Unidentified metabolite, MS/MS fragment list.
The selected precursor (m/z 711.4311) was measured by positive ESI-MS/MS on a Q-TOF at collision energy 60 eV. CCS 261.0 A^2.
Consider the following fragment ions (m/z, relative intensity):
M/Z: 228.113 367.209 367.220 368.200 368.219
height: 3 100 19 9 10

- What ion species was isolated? [2M+Na]+
- Formula: C19H28N4O2
- Best-matching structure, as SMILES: Cn1cccc1C(=O)NCC1CCCN1C(=O)C1CCCN1C1CC1
